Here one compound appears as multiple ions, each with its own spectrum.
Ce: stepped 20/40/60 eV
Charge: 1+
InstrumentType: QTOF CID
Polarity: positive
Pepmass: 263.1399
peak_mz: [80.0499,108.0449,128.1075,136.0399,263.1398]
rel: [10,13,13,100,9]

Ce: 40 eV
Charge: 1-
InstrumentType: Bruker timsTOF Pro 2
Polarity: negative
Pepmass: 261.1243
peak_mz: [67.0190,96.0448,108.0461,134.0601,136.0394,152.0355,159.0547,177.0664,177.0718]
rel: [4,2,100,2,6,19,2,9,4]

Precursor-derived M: 262.1326 from 263.1399 as [M+H]+, 262.1316 from 261.1243 as [M-H]-.
{"formula": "C14H18N2O3", "fragments": "from the [M+H]+ precursor, 136.0399 C7H6NO2+, 128.1075 C7H14NO+, 108.0449 C6H6NO+, 80.0499 C5H6N+", "smiles": "Cc1ccc(C(=O)N2CCOC3CCCC32)c(=O)[nH]1", "name": "6-methyl-3-{octahydrocyclopenta[b][1,4]oxazine-4-carbonyl}-1,2-dihydropyridin-2-one"}
